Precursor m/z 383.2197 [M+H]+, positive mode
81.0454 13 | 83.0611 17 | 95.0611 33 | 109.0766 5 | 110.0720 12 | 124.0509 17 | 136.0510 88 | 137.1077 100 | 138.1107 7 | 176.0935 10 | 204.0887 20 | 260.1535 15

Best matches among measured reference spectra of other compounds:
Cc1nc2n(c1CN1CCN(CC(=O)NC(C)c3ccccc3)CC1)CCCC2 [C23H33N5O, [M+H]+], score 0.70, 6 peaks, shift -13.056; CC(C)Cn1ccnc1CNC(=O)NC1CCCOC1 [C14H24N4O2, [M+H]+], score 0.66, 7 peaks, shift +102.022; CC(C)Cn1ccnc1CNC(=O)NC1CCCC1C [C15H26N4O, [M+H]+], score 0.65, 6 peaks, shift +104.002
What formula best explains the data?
C20H26N6O2
What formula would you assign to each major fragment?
137.1077 C8H13N2+; 136.0510 C6H6N3O+; 95.0611 C5H7N2+
Which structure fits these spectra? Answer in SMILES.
COc1ccccc1NC(=O)c1c(C)n[nH]c1NCc1ccnn1CC(C)C
MS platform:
Bruker timsTOF Pro 2
Energy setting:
40 eV
Collision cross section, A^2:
200.2
